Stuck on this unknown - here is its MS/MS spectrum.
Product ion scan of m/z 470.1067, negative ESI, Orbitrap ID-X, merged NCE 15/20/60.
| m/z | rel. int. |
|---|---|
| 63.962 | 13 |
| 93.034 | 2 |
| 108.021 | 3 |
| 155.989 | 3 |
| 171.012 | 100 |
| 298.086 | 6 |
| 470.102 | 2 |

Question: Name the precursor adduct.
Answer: [M-H]-
Question: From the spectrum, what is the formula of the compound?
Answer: C27H21NO5S
Question: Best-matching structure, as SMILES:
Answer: COc1ccc(S(=O)(=O)Nc2cc(-c3c(O)ccc4ccccc34)c(O)c3ccccc23)cc1
